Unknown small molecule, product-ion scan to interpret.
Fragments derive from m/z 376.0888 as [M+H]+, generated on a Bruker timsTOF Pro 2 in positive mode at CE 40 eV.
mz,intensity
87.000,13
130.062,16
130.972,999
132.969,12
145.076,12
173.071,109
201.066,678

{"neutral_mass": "375.0808", "formula": "C18H18ClN3O2S", "rdbe": "11", "smiles": "CCN(Cc1ccc(Cl)s1)C(=O)c1ccc2[nH]c(=O)n(C3CC3)c2c1"}
